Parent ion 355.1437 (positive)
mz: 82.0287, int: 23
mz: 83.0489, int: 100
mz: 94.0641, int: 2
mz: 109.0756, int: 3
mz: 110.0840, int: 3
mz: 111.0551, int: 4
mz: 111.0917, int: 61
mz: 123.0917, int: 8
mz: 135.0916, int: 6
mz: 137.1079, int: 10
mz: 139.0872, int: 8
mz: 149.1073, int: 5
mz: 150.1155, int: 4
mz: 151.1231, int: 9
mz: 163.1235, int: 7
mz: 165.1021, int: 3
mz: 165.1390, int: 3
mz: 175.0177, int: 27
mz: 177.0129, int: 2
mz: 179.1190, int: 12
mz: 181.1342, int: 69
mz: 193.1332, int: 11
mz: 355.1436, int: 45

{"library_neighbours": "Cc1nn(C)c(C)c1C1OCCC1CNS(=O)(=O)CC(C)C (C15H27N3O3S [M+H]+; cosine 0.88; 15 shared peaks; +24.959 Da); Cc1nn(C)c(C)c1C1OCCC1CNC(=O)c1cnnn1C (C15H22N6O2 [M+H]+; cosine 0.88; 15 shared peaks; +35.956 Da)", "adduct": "[M+H]+", "neutral_mass": "354.1362", "formula": "C15H22N4O4S", "groups": "sulfonamide; pyrazole", "smiles": "Cc1nn(C)c(C)c1C1OCCC1CNS(=O)(=O)Cc1ccon1", "instrument": "Bruker timsTOF Pro 2", "collision_energy": "20/40/60 eV combined", "ccs": "175.3"}
